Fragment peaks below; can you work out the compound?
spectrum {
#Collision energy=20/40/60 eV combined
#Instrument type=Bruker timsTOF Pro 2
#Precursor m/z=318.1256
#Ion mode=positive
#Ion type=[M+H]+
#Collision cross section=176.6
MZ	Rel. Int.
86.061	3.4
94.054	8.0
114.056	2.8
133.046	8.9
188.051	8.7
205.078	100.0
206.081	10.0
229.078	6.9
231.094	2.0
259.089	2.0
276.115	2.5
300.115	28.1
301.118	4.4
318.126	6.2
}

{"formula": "C16H16FN3O3", "smiles": "CC(=O)NC(C)C(=O)Nc1ccc(Oc2ccc(F)cc2)cn1"}
